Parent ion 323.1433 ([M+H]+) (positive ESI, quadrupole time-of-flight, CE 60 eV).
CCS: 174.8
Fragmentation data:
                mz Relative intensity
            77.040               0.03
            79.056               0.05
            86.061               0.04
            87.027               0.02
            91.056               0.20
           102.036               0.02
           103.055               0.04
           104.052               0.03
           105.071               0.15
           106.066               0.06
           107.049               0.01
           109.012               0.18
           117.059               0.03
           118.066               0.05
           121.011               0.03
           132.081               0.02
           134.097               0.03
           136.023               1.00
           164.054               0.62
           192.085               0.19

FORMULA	C16H22N2O3S
SMILES	CCNC(=O)COC(=O)C(c1ccccc1)N1CCSCC1
NAME	(ethylcarbamoyl)methyl 2-phenyl-2-(thiomorpholin-4-yl)acetate
